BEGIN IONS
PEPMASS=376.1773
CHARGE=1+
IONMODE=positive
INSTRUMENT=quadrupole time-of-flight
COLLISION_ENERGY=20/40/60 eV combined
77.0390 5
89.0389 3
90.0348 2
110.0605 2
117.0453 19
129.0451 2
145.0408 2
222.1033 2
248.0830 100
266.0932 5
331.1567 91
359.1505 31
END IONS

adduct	[M+H]+
neutral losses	H3N (ammonia) to 359.1505; CH3NO (formamide (or NH3 + CO)) to 331.1567
formula	C21H21N5O2
rdbe	14
smiles	NC(=O)C1CCCCN1C(=O)c1nc(-c2ccccc2)n(-c2ccccc2)n1
